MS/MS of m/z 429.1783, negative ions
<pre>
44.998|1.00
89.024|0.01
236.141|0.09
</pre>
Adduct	[M+HCOO]-
Formula	C20H24N4O4
Smiles	C(NC(=O)C1CCCN(C(=O)Cn2nc(-c3ccccc3)oc2=O)C1)C1CC1
Instrument	Orbitrap ID-X
Collision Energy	20% (normalized)
